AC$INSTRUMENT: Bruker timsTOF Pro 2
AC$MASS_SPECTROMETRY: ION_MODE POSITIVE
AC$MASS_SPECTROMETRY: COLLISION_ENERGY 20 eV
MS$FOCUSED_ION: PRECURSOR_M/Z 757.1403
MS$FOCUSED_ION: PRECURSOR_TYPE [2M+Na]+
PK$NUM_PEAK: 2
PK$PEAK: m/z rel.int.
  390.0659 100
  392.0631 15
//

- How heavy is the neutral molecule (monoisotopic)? 367.0757
- What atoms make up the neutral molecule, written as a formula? C16H18ClN3O3S
- Precursor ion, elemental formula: C32H36Cl2N6NaO6S2+
